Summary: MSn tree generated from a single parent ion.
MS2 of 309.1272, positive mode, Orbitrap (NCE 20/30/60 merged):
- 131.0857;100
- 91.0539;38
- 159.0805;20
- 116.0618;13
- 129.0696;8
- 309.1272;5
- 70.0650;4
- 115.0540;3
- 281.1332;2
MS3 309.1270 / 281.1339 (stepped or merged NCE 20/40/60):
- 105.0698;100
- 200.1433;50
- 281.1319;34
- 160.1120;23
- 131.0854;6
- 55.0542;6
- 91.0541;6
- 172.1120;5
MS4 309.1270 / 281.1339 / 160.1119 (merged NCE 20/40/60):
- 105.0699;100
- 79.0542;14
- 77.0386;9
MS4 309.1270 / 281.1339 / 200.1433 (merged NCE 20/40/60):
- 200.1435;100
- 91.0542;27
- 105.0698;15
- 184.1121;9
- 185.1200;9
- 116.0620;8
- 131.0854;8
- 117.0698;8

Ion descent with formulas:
C15H21N2O3S+, minus CO gives C14H21N2O2S+, minus C3H7NO2S gives C11H14N+
C15H21N2O3S+, minus CO gives C14H21N2O2S+, minus H3NO2S gives C14H18N+
1. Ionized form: [M+H]+
2. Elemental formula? C15H20N2O3S
3. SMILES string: Cc1cccc(C2(C(=O)N3CCC(S(N)(=O)=O)C3)CC2)c1
